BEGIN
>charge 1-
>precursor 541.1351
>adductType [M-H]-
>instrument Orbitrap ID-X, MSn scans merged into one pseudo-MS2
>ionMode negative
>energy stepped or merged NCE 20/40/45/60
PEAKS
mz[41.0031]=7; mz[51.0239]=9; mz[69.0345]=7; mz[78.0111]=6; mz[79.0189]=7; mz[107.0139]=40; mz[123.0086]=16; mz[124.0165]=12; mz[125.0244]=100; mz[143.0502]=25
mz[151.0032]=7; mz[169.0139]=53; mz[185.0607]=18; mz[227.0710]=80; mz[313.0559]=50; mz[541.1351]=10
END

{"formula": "C27H26O12", "diagnostic_ions": "169.0139 = gallate", "class": "Phenylpropanoids and polyketides / Stilbenes", "np_class": "Shikimates and Phenylpropanoids; Stilbenoids; Monomeric stilbenes", "groups": "ester; phenol; alcohol; glycoside; benzene ring", "smiles": "O=C(OCC1OC(Oc2ccc(C=Cc3cc(O)cc(O)c3)cc2)C(O)C(O)C1O)c1cc(O)c(O)c(O)c1", "name": "Resveratrol 4'-(6-galloylglucoside)"}
